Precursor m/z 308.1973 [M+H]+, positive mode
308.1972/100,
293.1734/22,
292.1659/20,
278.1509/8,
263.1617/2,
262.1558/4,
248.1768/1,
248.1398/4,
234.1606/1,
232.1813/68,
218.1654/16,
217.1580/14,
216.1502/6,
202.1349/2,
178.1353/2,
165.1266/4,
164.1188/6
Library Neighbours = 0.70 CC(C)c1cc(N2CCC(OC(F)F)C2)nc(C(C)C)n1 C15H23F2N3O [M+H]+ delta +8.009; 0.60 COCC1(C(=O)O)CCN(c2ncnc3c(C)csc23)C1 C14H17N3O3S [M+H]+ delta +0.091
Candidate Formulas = C16H25N3O3 (+1.4 ppm), C10H26N7O2P (+4.8 ppm), C9H22FN9O2 (+6.4 ppm), C16H25F4N (-7.5 ppm); 14 CHNOPSFCl formulas within 10 ppm
Formula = C16H25N3O3
Precursor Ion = C16H26N3O3+
Fragments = 293.1734 C15H23N3O3+; 292.1659 C15H22N3O3+; 278.1509 C14H20N3O3+; 232.1813 C14H22N3+; 218.1654 C13H20N3+
Smiles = COCC1(C(=O)O)CCCN(c2cc(C(C)(C)C)ncn2)C1
Name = 1-(6-tert-butylpyrimidin-4-yl)-3-(methoxymethyl)piperidine-3-carboxylic acid
Instrument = Bruker timsTOF Pro 2
Collision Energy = 40 eV
Ccs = 173.2
